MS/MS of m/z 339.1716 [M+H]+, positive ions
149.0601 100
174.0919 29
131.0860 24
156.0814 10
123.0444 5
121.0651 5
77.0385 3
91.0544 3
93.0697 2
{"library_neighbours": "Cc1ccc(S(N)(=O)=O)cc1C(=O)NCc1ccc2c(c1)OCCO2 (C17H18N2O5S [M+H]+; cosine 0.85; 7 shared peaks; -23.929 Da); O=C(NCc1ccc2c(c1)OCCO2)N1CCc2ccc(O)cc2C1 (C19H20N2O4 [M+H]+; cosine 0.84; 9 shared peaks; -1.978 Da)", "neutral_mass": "338.1630", "formula": "C20H22N2O3", "smiles": "Cc1cccc2c1CCN(C(=O)NCc1ccc3c(c1)OCCO3)C2", "instrument": "Bruker timsTOF Pro 2", "collision_energy": "40 eV", "ccs": "186.1"}
